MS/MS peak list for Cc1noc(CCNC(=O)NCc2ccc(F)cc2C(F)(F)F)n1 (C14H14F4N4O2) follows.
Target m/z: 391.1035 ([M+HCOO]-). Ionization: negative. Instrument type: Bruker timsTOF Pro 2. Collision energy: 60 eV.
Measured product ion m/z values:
97.040 [17] C4H5N2O-
150.016 [24] C8H2F2N-
163.018 [100] C7H3F4-
170.023 [48] C8H3F3N-
177.032 [9]
178.010 [41] C9H2F2NO-
198.016 [66]
217.008 [11]
CCS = 197.8
